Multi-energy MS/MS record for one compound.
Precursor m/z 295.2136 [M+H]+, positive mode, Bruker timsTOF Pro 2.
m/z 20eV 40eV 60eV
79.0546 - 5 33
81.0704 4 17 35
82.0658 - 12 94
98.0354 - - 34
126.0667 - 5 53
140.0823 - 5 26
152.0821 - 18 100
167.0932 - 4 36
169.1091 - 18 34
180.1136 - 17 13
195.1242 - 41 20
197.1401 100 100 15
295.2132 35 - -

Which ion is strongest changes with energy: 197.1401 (C9H17N4O+) at the low end, 152.0821 (C7H10N3O+) at the high end.
Note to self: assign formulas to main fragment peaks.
197.1401 C9H17N4O+; 195.1242 C9H15N4O+; 180.1136 C9H14N3O+; 169.1091 C7H13N4O+; 167.0932 C7H11N4O+; 152.0821 C7H10N3O+; 140.0823 C6H10N3O+; 126.0667 C5H8N3O+
What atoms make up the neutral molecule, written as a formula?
C15H26N4O2
Best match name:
4-ethyl-3-[1-(4-methylpentanoyl)piperidin-4-yl]-4,5-dihydro-1H-1,2,4-triazol-5-one
Inferred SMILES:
CCn1c(C2CCN(C(=O)CCC(C)C)CC2)n[nH]c1=O
